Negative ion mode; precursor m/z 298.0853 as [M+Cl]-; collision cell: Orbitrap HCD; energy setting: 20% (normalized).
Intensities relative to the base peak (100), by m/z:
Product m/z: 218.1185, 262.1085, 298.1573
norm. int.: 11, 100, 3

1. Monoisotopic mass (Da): 263.1158
2. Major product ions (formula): 262.1085 C14H16NO4-; 218.1185 C13H16NO2-
3. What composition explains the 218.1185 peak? C13H16NO2-
4. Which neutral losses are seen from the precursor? ClH (hydrogen chloride) to 262.1085
5. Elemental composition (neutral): C14H17NO4
6. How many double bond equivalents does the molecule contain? 7
7. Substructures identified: carboxylic acid, amide, benzene ring
8. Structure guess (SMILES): CC1(C)OCCC1NC(=O)c1ccc(C(=O)O)cc1
